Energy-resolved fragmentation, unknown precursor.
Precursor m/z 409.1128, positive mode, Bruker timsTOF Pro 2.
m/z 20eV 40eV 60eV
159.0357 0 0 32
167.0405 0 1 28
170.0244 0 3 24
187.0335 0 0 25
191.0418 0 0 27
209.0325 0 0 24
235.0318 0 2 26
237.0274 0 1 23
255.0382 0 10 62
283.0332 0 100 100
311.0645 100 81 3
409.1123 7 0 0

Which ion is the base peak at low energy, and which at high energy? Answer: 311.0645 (C14H10F3N2O3+) and 283.0332 (C12H6F3N2O3+), respectively.
adduct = [M+H]+
fragments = 311.0645 C14H10F3N2O3+; 283.0332 C12H6F3N2O3+; 255.0382 C11H6F3N2O2+; 237.0274 C11H4F3N2O+; 235.0318 C11H5F2N2O2+; 209.0325 C10H4F3N2+; 191.0418 C10H5F2N2+
formula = C18H15F3N4O4
smiles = CCOC(=O)c1cnn(-c2ccc(C(=O)NCc3ccon3)cc2)c1C(F)(F)F
